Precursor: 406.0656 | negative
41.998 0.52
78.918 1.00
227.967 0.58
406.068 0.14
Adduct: [M-H]-
Formula: C19H22BrNO4
Fragments: 227.967 C8H7BrNO2-, 78.918 Br-, 41.998 CNO-
Smiles: C(CO)OC(CNC(=O)c1cc(OC)ccc1Br)c1ccc(C)cc1
Instrument: Orbitrap ID-X
Collision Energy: stepped or merged NCE 20/30/60
